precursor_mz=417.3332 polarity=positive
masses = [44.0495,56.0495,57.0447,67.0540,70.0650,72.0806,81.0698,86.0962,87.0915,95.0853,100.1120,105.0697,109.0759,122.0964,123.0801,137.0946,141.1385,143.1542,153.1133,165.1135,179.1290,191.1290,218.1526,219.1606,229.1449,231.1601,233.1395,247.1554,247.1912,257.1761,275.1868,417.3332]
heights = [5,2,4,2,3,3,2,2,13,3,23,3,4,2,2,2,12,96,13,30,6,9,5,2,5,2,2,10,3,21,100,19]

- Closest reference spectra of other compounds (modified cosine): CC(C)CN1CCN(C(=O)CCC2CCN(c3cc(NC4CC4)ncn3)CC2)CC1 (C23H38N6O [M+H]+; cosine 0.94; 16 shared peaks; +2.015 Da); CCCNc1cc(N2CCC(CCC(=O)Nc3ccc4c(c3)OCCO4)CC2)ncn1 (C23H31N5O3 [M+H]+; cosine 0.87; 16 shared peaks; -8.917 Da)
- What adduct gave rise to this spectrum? [M+H]+
- Neutral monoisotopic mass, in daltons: 416.3264
- Which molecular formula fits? C23H40N6O
- Precursor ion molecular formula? C23H41N6O+
- Identify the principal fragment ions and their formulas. 275.1868 C15H23N4O+, 257.1761 C15H21N4+, 165.1135 C8H13N4+, 143.1542 C8H19N2+, 100.1120 C6H14N+
- Propose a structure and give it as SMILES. CCCCN1CCN(C(=O)CCC2CCN(c3cc(NCCC)ncn3)CC2)CC1
- Proposed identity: 1-(4-BUTYLPIPERAZIN-1-YL)-3-{1-[6-(PROPYLAMINO)PYRIMIDIN-4-YL]PIPERIDIN-4-YL}PROPAN-1-ONE
- Which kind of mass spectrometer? Orbitrap ID-X
- Collision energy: NCE 60%
